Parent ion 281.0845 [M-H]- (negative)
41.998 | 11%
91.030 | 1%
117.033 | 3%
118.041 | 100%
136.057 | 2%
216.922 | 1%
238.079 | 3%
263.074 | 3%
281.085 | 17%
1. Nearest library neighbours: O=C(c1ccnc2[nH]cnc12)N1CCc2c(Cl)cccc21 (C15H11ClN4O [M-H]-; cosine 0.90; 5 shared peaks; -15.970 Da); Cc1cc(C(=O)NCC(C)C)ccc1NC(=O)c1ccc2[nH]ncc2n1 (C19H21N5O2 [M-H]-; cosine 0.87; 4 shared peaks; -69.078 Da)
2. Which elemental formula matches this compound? C15H11FN4O
3. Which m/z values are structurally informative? 41.998 = cyanate
4. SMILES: O=C(c1ccnc2nc[nH]c12)N1CCc2ccc(F)cc21
5. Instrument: Orbitrap ID-X
6. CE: NCE 45
